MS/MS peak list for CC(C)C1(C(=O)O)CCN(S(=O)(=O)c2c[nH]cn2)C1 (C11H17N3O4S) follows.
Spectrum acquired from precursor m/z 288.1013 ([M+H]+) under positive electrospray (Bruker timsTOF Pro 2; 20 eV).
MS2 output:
95.0860 , 7 C7H11+
96.0818 , 9 C6H10N+
110.0971 , 37 C7H12N+
111.1046 , 33 C7H13N+
114.9965 , 4 C3H3N2OS+
130.9913 , 3 C3H3N2O2S+
133.0074 , 5 C3H5N2O2S+
148.0177 , 5 C3H6N3O2S+
160.0180 , 12 C4H6N3O2S+
242.0963 , 100 C10H16N3O2S+
270.0917 , 17 C11H16N3O3S+
288.1021 , 17 C11H18N3O4S+
